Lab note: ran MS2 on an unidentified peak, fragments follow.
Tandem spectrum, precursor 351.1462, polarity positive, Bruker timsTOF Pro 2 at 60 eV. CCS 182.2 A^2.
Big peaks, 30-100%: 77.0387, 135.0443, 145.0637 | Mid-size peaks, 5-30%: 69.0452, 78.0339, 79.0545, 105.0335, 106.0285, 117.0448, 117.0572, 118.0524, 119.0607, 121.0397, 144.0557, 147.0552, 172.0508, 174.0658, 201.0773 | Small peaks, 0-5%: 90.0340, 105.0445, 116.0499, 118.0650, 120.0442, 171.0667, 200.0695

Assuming [M+H]+, subtracting the adduct gives 351.1462 - 1.0073 = 350.1389 Da for the neutral.
73 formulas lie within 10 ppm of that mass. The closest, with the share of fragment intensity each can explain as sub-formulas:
C16H19FN4O4 -0.3 ppm, 100%
C12H18N10OS +1.0 ppm, 100%
C19H18N4O3 +3.0 ppm, 100%
Tied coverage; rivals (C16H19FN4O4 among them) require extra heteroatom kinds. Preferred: C19H18N4O3, +3.0 ppm, RDBE 13.
MS2 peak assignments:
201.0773 C10H9N4O+, loss of C9H10O2
172.0508 C9H6N3O+, loss of C10H13NO2
145.0637 C10H9O+, loss of C9H10N4O2
144.0557 C8H6N3+, loss of C11H13NO3
135.0443 C8H7O2+, loss of C11H12N4O; methylenedioxybenzyl or methoxybenzoyl
117.0448 C7H5N2+, loss of C12H14N2O3
77.0387 C6H5+, loss of C13H14N4O3; phenyl
Which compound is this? N-[(1,3-dioxaindan-5-yl)methyl]-N-ethyl-6-(1H-pyrazol-1-yl)pyridine-3-carboxamide, C19H18N4O3, SMILES CCN(Cc1ccc2c(c1)OCO2)C(=O)c1ccc(-n2cccn2)nc1.
